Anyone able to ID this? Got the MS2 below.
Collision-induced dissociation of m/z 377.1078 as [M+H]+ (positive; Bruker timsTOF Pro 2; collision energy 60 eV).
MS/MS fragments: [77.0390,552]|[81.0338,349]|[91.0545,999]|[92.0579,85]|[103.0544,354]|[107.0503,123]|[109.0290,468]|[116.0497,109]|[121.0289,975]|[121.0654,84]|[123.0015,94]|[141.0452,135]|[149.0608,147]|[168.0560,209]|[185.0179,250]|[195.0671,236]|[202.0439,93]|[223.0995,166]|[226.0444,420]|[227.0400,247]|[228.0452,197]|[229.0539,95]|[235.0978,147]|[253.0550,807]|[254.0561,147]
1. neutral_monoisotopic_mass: 376.0994
2. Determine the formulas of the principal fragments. 253.0550 C13H9N4S+; 121.0289 C7H5O2+; 91.0545 C7H7+
3. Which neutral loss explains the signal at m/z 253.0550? C7H8O2
4. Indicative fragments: 77.0390 = phenyl
5. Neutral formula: C20H16N4O2S
6. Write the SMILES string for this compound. c1ccc(-n2ncc3c(SCC4COc5ccccc5O4)ncnc32)cc1
